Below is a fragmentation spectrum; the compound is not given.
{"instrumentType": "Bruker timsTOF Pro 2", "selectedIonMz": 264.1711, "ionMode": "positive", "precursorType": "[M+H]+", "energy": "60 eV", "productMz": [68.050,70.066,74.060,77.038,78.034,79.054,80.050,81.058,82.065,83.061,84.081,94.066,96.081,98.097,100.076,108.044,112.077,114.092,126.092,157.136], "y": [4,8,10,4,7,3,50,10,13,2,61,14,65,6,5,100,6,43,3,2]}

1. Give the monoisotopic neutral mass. 263.1634
2. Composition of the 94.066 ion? C6H8N+
3. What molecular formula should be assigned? C14H21N3O2
4. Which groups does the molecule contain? amide, tertiary amine, piperidine, morpholine
5. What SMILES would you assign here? Cc1cc[nH]c1C(=O)N1CCOC2CCN(C)CC21
